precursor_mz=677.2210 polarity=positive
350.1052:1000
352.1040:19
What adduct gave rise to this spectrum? [2M+Na]+
Determine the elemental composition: C16H17N5OS
For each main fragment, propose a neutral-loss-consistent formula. 350.1052 C16H17N5NaOS+
Which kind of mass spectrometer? Bruker timsTOF Pro 2
Energy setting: 20 eV
CCS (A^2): 243.5
